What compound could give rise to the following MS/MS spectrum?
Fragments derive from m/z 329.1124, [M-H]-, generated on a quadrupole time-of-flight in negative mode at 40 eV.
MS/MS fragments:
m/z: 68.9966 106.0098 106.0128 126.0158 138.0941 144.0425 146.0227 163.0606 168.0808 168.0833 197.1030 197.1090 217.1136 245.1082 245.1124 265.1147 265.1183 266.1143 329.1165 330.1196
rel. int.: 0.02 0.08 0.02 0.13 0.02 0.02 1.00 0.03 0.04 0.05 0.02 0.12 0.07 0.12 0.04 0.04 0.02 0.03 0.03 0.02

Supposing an [M-H]- ion, M works out to 329.1124 + 1.0073 = 330.1197 Da.
65 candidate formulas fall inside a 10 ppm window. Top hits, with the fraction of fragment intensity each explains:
C15H17F3N2O3 +1.7 ppm, 98%
C9H22N4O7S -3.8 ppm, 99%
C15H20F2N2O2S -5.1 ppm, 99%
C15H17F3N2O3 and C9H22N4O7S explain the fragments about equally well. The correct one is C15H17F3N2O3 (+1.7 ppm, RDBE 7).
Going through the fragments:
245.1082 C14H14FN2O-, loss of CH2F2O2
197.1090 C13H13N2-, loss of C2H3F3O3
146.0227 C6H3F3N-, loss of C9H13NO3
126.0158 C6H2F2N-, loss of C9H14FNO3
106.0098 C6HFN-, loss of C9H15F2NO3
Possible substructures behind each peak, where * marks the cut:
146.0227 *c1ncccc1C(F)(F)F
This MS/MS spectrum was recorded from O=C(O)CCC1CCCN(C(=O)c2ncccc2C(F)(F)F)C1, which has the formula C15H17F3N2O3.
